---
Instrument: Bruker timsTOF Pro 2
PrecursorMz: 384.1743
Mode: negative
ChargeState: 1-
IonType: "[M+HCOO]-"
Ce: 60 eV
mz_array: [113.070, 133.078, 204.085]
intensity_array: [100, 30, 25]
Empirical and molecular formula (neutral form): C17H23F2N3O2
Major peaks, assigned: 133.078 C8H9N2-, 113.070 C5H9N2O-
Structure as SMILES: O=C(NCCF)C(C)NC(=O)NCC1(c2ccc(F)cc2)CCC1
So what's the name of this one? N-(2-fluoroethyl)-2-[({[1-(4-fluorophenyl)cyclobutyl]methyl}carbamoyl)amino]propanamide
